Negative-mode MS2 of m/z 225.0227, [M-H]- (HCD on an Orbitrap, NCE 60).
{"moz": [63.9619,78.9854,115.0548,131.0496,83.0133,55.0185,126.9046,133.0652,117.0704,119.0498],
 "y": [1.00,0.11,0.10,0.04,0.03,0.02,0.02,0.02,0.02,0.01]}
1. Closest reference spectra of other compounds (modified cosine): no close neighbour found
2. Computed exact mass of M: 226.0300
3. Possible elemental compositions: C10H10O4S (0.0 ppm), C8H12F2OS2 (+0.9 ppm), C9H8FN2O2P (-3.4 ppm), C7H8F2O6 (+4.8 ppm); 9 CHNOPSFCl formulas within 5 ppm
4. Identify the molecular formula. C10H10O4S
5. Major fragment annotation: 115.0548 C9H7-, 78.9854 CH3O2S-, 63.9619 O2S-
6. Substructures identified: carboxylic acid; sulfone; benzene ring
7. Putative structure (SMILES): O=C(O)CC1CS(=O)(=O)c2ccccc21
